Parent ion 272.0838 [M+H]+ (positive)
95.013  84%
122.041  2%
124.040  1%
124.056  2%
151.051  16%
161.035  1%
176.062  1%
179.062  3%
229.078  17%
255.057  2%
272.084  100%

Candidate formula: C14H10FN3O2. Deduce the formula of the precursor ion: C14H11FN3O2+. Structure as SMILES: c1cccc(F)c1-n1cc(NC(=O)c2ccoc2)cn1. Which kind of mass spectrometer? Bruker timsTOF Pro 2. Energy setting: 20 eV. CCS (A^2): 160.6.
